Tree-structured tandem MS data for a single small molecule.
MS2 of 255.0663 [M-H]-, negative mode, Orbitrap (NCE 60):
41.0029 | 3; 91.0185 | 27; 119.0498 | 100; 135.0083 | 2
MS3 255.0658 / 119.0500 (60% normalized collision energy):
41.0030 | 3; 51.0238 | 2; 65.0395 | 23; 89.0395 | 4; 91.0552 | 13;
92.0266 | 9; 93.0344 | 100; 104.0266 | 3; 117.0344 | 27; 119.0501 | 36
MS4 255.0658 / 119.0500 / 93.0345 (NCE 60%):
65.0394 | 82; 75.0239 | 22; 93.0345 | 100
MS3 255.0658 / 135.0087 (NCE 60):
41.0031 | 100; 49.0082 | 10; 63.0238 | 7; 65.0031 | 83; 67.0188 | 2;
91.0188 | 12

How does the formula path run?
C15H11O4-, minus C7H4O3 gives C8H7O-, minus C2H2 gives C6H5O-
C15H11O4-, minus C8H8O gives C7H3O3-
formula: C15H12O4
class: Flavonoids / Flavans
name: Liquiritigenin
smiles: O=C1CC(c2ccc(O)cc2)Oc2cc(O)ccc21
reported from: Glycyrrhiza uralensis, Glycyrrhiza glabra, Pterocarpus marsupium, Glycyrrhiza inflata, among others
